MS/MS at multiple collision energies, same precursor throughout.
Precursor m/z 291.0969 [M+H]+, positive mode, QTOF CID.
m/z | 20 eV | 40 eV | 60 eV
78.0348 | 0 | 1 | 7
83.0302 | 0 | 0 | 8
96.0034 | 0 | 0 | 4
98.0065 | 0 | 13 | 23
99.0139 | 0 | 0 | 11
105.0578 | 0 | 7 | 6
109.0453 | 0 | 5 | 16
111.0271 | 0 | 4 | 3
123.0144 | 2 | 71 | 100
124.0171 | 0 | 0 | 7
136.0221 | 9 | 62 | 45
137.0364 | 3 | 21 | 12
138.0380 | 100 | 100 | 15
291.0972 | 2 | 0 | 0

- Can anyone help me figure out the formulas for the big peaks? 109.0453 C7H6F+, 99.0139 C4H5NS+, 98.0065 C4H4NS+
- What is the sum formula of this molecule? C15H15FN2OS
- Predicted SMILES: Cc1ccc(F)c(C(=O)NC(c2nccs2)C2CC2)c1
- Title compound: N-[cyclopropyl(1,3-thiazol-2-yl)methyl]-2-fluoro-5-methylbenzamide
